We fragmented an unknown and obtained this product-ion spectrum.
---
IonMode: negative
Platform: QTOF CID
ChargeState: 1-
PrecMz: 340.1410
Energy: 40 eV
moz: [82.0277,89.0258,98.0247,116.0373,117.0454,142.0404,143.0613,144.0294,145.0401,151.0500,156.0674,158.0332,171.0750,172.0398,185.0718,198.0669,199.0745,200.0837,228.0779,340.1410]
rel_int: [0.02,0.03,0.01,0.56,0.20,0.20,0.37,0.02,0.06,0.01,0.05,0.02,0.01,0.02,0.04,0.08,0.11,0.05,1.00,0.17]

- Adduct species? [M-H]-
- Write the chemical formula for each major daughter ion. 228.0779 C12H10N3O2-; 198.0669 C11H8N3O-; 143.0613 C9H7N2-; 142.0404 C8H4N3-; 117.0454 C7H5N2-
- Determine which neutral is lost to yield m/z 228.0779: C5H8N2O
- Predicted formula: C17H19N5O3
- How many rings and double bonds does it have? 11
- Candidate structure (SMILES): CCn1cc(OC2COCC2NC(=O)c2cccc3[nH]ncc23)cn1
